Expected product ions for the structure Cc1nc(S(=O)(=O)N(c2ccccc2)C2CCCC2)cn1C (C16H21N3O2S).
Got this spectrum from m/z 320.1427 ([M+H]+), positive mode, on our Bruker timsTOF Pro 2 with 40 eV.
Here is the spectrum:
92.0510|2 C6H6N+, 93.0584|21 C6H7N+, 95.0614|5 C5H7N2+, 97.0770|10 C5H9N2+, 117.0581|5 C8H7N+, 118.0657|8 C8H8N+, 119.0737|18 C8H9N+, 132.0815|100 C9H10N+, 159.0231|20, 161.1206|20 C11H15N+
Collision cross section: 176.1
